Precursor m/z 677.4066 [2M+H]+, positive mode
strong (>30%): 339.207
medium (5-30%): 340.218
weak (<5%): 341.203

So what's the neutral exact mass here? 338.1994
MolecularFormula: C21H26N2O2
Instrument: Bruker timsTOF Pro 2
CE: 40 eV
Collision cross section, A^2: 270.2
